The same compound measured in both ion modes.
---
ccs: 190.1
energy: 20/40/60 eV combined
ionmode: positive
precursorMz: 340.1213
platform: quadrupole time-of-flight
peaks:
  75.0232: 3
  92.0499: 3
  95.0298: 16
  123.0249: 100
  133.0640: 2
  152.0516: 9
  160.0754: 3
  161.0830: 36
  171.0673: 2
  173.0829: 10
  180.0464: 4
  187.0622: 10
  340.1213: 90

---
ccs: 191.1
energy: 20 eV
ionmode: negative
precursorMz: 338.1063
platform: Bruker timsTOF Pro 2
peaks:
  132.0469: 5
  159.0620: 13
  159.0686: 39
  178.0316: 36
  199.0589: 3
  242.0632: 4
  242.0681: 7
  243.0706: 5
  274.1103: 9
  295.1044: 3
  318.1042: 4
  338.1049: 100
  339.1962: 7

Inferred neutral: 339.1140 from 340.1213 as [M+H]+, 339.1136 from 338.1063 as [M-H]-
formula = C17H14FN5O2
fragments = from the [M-H]- precursor, 274.1103 C16H12N5-, 242.0681 C11H8N5O2-, 178.0316 C9H5FNO2-
smiles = O=C(CNC(=O)c1ccccc1F)Nc1cccc(-n2cnnc2)c1
